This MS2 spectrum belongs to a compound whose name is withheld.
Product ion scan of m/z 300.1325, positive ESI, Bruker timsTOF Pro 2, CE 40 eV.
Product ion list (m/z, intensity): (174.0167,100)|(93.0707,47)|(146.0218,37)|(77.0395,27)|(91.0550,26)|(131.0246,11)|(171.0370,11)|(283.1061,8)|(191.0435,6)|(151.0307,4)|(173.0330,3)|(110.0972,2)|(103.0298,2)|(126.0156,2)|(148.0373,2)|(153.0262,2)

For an [M+H]+ ion, the uncharged species has mass 300.1325 - 1.0073 = 299.1252 Da.
Candidates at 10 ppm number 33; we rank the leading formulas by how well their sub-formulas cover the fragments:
C14H16F3N3O +2.3 ppm, 91%
C9H22N3O6P +2.0 ppm, 89%
C12H13N9O +3.1 ppm, 84%
C12H21N5S2 +4.6 ppm, 66%
Peak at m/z 171.0370: consistent with C7H5F2N2O+ from C14H16F3N3O, impossible for C9H22N3O6P.
The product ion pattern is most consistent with C14H16F3N3O (mass error +2.3 ppm, RDBE 7).
How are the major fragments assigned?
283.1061 C14H14F3N2O+, loss of ammonia (H3N)
191.0435 C7H6F3N2O+, loss of C7H11N
174.0167 C7H3F3NO+, loss of C7H14N2
171.0370 C7H5F2N2O+, loss of C7H12FN
146.0218 C6H3F3N+, loss of C8H14N2O
Proposed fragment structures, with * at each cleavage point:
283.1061 *CC12CCC(CC1)N2C(=O)c1cnccc1C(F)(F)F
191.0435 *N(*)C(=O)c1cnccc1C(F)(F)F
174.0167 *C(=O)c1cnccc1C(F)(F)F
146.0218 *c1cnccc1C(F)(F)F
So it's NCC12CCC(CC1)N2C(=O)c1cnccc1C(F)(F)F, which fits C14H16F3N3O.
